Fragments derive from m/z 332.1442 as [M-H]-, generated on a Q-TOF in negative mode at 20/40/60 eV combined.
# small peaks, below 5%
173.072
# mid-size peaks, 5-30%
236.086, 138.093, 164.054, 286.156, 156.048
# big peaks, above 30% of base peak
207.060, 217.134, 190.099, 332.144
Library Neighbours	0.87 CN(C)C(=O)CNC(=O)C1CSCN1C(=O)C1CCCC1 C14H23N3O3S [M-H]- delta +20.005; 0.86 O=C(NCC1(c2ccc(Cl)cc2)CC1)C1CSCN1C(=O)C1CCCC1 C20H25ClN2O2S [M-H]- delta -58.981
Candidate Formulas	C17H23N3O2S (+1.1 ppm), C15H25FNO4P (+2.9 ppm), C11H26Cl2FN5O (+4.9 ppm), C11H23ClF3N5O (-8.5 ppm), C10H24FN3O8 (-9.8 ppm); 46 CHNOPSFCl formulas within 10 ppm
Formula	C17H23N3O2S
Fragments	236.086 C11H14N3OS-; 207.060 C10H11N2OS-; 190.099 C10H12N3O-; 164.054 C9H10NS-; 138.093 C8H12NO-
Groups	amide; thioether; pyridine
Name	3-cyclopentanecarbonyl-N-[(6-methylpyridin-3-yl)methyl]-1,3-thiazolidine-4-carboxamide
Smiles	C1CCCC1C(=O)N1CSCC1C(=O)NCc1ccc(C)nc1
